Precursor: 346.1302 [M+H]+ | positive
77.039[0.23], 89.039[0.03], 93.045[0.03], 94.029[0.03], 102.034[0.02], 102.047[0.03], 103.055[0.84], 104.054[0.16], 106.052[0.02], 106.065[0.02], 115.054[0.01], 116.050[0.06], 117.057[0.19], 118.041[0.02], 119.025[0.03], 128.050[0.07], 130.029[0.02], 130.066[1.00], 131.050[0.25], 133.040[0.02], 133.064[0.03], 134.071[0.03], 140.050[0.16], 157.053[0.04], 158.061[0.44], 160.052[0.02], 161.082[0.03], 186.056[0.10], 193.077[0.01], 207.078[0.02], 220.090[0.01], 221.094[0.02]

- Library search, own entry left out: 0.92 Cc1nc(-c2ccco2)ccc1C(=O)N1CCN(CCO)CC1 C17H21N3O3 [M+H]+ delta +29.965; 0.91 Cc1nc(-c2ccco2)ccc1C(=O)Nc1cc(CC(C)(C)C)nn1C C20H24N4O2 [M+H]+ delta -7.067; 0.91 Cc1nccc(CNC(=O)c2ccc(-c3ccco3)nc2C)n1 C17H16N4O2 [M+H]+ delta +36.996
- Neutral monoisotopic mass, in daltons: 345.1226
- Which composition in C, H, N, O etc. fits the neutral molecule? C19H15N5O2
- Identify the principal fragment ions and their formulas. 158.061 C10H8NO+; 130.066 C9H8N+; 77.039 C6H5+
- Identify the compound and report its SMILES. Cc1nc(-c2ccco2)ccc1C(=O)Nc1ccc(-n2cccn2)nc1
- Instrument: Bruker timsTOF Pro 2
- Collision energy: 60 eV
- Collision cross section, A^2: 187.8
